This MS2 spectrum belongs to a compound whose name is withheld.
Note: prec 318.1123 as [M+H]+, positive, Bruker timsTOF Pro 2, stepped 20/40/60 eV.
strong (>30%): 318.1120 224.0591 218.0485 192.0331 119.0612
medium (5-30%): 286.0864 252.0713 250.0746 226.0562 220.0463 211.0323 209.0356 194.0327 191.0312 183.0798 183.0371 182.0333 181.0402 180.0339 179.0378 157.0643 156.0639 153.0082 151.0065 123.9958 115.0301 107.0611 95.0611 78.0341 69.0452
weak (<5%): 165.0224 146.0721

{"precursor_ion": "C15H17ClN5O+", "formula": "C15H16ClN5O", "smiles": "COC1CC(c2ncc[nH]2)N(c2ncc(Cl)c(C)c2C#N)C1"}
